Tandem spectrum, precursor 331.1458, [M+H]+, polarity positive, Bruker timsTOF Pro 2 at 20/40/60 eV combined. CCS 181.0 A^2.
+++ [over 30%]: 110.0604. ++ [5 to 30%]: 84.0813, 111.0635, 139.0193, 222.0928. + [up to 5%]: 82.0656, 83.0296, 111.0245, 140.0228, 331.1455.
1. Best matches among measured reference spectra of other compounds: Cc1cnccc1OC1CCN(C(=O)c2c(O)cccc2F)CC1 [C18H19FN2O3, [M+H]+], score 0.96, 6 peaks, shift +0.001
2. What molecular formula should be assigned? C18H19FN2O3
3. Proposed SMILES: c1nccc(OC2CCN(C(=O)c3cccc(F)c3O)CC2)c1C
